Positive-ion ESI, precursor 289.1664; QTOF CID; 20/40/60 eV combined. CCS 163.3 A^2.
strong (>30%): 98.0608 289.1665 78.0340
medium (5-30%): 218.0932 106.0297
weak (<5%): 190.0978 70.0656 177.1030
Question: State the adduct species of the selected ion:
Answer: [M+H]+
Question: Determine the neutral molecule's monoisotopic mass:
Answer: 288.1586
Question: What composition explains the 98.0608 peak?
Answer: C5H8NO+
Question: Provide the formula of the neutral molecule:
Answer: C15H20N4O2
Question: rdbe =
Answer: 8
Question: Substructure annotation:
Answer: amide; urea; pyridine; piperazine; pyrrolidine
Question: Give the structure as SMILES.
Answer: O=C(c1ccccn1)N1CCN(C(=O)N2CCCC2)CC1
